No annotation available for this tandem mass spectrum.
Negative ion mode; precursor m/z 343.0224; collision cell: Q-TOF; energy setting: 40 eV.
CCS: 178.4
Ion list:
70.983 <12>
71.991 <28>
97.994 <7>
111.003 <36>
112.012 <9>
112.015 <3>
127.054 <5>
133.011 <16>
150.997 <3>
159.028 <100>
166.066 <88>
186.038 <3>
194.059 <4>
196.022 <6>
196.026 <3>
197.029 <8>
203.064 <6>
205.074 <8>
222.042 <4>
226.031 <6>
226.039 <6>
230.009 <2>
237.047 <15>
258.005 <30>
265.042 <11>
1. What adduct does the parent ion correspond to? [M-H]-
2. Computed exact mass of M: 344.0289
3. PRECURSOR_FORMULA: C16H11N2O3S2-
4. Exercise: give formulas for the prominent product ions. 196.022 C12H6NS-; 159.028 C10H7S-; 111.003 C4H3N2S-
5. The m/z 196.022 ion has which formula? C12H6NS-
6. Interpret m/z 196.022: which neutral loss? C4H5NO3S
7. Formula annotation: C16H12N2O3S2
8. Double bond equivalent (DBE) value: 12
9. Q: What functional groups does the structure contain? carboxylic acid; amide; benzene ring; thiophene; thiazole
10. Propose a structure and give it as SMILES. O=C(O)c1csc(CNC(=O)c2sccc2-c2ccccc2)n1
